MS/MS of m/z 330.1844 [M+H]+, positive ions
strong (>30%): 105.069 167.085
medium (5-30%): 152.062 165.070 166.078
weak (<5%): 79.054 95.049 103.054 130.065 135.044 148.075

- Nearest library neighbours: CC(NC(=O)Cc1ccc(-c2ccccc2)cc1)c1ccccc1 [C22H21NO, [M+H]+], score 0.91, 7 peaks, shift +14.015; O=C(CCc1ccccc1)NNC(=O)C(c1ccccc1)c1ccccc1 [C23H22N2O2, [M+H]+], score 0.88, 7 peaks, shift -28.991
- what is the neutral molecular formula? C23H23NO
- Please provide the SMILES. O=C(CC(c1ccccc1)c1ccccc1)NCCc1ccccc1
- Name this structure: 3,3-diphenyl-N-(2-phenylethyl)propanamide
- Instrument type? Orbitrap ID-X
- CE: 60% (normalized)
